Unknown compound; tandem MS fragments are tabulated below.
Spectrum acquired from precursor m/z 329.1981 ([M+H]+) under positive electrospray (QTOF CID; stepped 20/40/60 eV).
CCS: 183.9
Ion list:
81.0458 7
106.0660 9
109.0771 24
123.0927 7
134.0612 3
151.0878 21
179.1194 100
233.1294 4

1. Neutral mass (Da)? 328.1899
2. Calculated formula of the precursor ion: C18H25N4O2+
3. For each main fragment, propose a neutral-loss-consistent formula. 179.1194 C10H15N2O+, 151.0878 C8H11N2O+, 109.0771 C6H9N2+
4. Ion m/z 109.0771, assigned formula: C6H9N2+
5. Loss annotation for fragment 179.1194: C8H10N2O
6. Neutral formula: C18H24N4O2
7. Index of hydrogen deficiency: 9
8. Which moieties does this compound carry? amide; pyridine; pyrazole
9. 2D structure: CCc1ccnc(C(=O)NC2CCCOC2c2cnn(CC)c2)c1
